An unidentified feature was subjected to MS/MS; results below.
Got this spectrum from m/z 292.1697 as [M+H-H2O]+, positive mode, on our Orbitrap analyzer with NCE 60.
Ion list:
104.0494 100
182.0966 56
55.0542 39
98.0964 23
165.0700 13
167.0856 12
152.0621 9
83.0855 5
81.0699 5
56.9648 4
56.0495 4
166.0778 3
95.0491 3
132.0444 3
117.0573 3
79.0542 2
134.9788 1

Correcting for [M+H-H2O]+, the parent compound comes out at 292.1697 + 17.0033 = 309.1730 Da.
11 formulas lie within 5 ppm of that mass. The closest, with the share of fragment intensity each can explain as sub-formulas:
C11H25FN5O2P 0.0 ppm, 58%
C20H23NO2 +0.4 ppm, 98%
C10H21F2N7O2 +1.6 ppm, 58%
C17H24FNO3 -3.3 ppm, 65%
The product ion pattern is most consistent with C20H23NO2 (mass error +0.4 ppm, RDBE 10).
Which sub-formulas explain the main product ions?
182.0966 C13H12N+, loss of C7H10O
165.0700 C13H9+, loss of C7H13NO
104.0494 C7H6N+, loss of C13H16O
98.0964 C6H12N+, loss of C14H10O
55.0542 C4H7+, loss of C16H15NO
Proposed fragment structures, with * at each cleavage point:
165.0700 *C(*)(c1ccccc1)c1ccccc1
98.0964 *NC1CCCCC1
The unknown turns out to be Benzenamine, N-cyclohexyl-alpha-hydroxy-alpha-phenyl-; its formula is C20H23NO2 and its SMILES is O=C(NC1CCCCC1)C(O)(c1ccccc1)c1ccccc1.
